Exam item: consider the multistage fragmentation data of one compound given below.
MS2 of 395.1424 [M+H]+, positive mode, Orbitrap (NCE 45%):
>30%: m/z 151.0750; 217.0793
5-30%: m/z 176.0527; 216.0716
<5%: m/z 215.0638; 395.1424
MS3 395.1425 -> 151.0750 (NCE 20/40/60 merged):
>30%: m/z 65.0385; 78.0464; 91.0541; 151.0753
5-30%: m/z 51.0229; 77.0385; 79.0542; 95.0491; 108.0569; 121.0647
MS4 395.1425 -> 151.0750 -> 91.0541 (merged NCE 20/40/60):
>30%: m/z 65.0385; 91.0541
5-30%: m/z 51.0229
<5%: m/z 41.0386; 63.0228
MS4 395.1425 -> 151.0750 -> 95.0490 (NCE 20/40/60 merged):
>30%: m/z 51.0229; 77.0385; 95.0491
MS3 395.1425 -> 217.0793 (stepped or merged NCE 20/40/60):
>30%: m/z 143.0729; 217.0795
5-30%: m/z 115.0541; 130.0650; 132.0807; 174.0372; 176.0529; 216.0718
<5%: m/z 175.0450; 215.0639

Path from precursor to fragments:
C22H23N2O3S+ -(C13H12N2OS)-> C9H11O2+ -(C2H4O2)-> C7H7+
C22H23N2O3S+ -(C13H12N2OS)-> C9H11O2+ -(C3H4O)-> C6H7O+
C22H23N2O3S+ -(C10H10O3)-> C12H13N2S+
1. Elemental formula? C22H22N2O3S
2. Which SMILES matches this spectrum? c12cc(-c3csc(C)n3)ccc1N(C(=O)Cc1cc(OC)cc(OC)c1)CC2
3. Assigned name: 2-(3,5-DIMETHOXYPHENYL)-1-[5-(2-METHYL-1,3-THIAZOL-4-YL)-2,3-DIHYDRO-1H-INDOL-1-YL]ETHAN-1-ONE
